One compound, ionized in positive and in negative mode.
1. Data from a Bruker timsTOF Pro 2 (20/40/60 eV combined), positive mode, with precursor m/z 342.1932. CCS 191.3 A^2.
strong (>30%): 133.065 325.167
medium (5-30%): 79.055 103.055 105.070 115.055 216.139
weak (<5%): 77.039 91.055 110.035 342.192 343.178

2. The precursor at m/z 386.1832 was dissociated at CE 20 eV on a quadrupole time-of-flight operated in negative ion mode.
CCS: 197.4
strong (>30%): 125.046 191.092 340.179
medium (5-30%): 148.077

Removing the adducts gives 341.1859 from 342.1932 as [M+H]+; 341.1850 from 386.1832 as [M+HCOO]-.
{"formula": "C18H23N5O2", "fragments": "from the [M+HCOO]- precursor, 340.179 C18H22N5O2-, 191.092 C9H11N4O-, 148.077 C9H10NO-, 125.046 C4H5N4O-", "smiles": "c1nc(C(N)=O)c(N)n1C1CCN(C(=O)c2ccccc2CC)CC1"}
